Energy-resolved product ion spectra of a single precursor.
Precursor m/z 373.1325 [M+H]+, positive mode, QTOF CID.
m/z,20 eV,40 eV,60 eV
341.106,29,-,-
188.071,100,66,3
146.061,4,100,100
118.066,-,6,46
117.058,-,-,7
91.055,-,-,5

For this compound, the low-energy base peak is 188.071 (C11H10NO2+) and the high-energy base peak is 146.061 (C9H8NO+).
What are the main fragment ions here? 341.106 C19H18ClN2O2+; 188.071 C11H10NO2+; 146.061 C9H8NO+; 118.066 C8H8N+. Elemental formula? C20H21ClN2O3. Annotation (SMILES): CC(=O)N1CCc2cc(C(=O)NCC(OC)c3ccc(Cl)cc3)ccc21.
